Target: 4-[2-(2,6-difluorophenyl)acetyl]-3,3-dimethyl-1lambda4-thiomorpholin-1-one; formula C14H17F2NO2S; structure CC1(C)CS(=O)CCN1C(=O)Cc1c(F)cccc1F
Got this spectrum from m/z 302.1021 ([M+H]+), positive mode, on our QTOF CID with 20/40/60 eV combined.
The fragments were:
74.006   2 <C2H4NS+>
101.020   3
107.029   2 <C7H4F+>
127.036   100 <C7H5F2+>
184.057   8 <C9H8F2NO+>
198.073   91 <C10H10F2NO+>
246.040   18 <C10H10F2NO2S+>
CCS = 163.4
